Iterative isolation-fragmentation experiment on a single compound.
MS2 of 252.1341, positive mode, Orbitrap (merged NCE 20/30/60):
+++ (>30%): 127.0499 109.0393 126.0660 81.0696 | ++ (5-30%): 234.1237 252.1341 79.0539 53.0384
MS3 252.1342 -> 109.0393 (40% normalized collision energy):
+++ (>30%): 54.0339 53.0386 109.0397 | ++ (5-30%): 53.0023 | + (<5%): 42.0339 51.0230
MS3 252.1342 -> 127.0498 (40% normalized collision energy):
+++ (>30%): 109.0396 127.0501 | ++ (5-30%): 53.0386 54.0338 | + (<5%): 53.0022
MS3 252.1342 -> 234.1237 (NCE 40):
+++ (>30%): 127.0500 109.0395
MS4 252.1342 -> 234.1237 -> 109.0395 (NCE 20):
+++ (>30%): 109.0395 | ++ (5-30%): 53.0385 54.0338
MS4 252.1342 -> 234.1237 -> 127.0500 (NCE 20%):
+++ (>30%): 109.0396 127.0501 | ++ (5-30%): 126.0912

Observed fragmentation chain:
C12H18N3O3+ -(C7H13NO2)-> C5H5N2O+
C12H18N3O3+ -(H2O)-> C12H16N3O2+ -(C7H11NO)-> C5H5N2O+
{"adduct": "[M+H]+", "formula": "C12H17N3O3", "smiles": "C1CC(NC(=O)c2cc(C)[nH]n2)CCC1C(=O)O"}
